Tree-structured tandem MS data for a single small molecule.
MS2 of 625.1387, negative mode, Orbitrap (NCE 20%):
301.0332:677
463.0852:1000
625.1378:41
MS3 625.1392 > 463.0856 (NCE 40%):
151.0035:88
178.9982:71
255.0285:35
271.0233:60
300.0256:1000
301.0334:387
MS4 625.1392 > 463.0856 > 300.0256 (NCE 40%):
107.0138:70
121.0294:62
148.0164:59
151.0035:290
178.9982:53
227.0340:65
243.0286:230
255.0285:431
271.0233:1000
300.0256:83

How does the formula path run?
C27H29O17- -(C6H10O5)-> C21H19O12- -(C6H11O5)-> C15H8O7-
ADDUCT: [M-H]-
FORMULA: C27H30O17
CLASS: Flavonoid glycosides
NP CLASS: Shikimates and Phenylpropanoids > Flavonoids
SMILES: Oc1cc(O)cc2oc(-c3ccc(OC4OC(CO)C(O)C(O)C4O)c(O)c3)c(OC3OC(CO)C(O)C(O)C3O)c(=O)c12
NAME: Quercetin 3,4'-diglucoside
